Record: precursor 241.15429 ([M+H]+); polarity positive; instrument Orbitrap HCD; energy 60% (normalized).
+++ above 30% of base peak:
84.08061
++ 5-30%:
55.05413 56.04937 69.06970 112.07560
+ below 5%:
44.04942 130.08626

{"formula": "C12H20N2O3", "groups": "carboxylic acid; urea; piperidine", "smiles": "O=C(O)C1CCCN(C(=O)NC2CCCC2)C1", "name": "1-(cyclopentylcarbamoyl)piperidine-3-carboxylic acid"}
